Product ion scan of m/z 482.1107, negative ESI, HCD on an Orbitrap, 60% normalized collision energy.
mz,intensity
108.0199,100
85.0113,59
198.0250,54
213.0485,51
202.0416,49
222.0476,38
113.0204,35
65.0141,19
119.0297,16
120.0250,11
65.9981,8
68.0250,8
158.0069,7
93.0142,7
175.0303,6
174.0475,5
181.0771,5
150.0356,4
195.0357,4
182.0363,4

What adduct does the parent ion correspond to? [M+HCOO]-. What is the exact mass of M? 437.1122. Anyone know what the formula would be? C22H17F2N5OS. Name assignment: Isavuconazole. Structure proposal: CC(c1nc(-c2ccc(C#N)cc2)cs1)C(O)(Cn1cncn1)c1cc(F)ccc1F.
